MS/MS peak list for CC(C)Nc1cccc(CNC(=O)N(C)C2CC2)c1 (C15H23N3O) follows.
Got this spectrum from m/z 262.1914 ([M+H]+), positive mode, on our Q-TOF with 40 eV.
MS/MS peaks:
72.0813 73 C4H10N+
77.0394 4 C6H5+
79.0546 9 C6H7+
91.0545 31 C7H7+
105.0697 4 C8H9+
106.0652 30 C7H8N+
107.0855 6
116.0615 6 C9H8+
118.0656 6 C8H8N+
120.0808 4 C8H10N+
129.0705 4 C10H9+
131.0857 25 C10H11+
132.0816 20 C9H10N+
133.0890 100 C9H11N+
148.1125 35 C10H14N+
149.0718 5 C8H9N2O+
